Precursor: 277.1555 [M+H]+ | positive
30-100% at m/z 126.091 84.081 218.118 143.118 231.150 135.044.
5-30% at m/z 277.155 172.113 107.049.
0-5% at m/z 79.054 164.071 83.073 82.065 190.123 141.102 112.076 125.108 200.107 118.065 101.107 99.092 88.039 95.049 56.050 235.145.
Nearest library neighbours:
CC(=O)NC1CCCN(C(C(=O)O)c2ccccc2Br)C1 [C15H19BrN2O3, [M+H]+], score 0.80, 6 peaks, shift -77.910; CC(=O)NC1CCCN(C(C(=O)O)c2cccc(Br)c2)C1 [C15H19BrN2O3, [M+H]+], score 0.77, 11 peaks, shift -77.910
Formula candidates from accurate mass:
C8H20N8OS (+0.5 ppm), C12H21FN2O4 (-1.1 ppm), C15H20N2O3 (+3.0 ppm), C13H22F2N2S (+3.8 ppm); 6 CHNOPSFCl formulas within 5 ppm
Formula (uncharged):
C15H20N2O3
Main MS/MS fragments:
231.150 C14H19N2O+, 218.118 C13H16NO2+, 143.118 C7H15N2O+, 126.091 C7H12NO+, 84.081 C5H10N+
Neutral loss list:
CH2O2 (formic acid (or H2O + CO)) to 231.150
Hydrogen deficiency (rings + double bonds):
7
Which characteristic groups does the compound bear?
carboxylic acid, amide, tertiary amine, benzene ring, piperidine
Proposed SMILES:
CC(=O)NC1CCCN(C(C(=O)O)c2ccccc2)C1
MS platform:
Orbitrap ID-X
Collision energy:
NCE 30
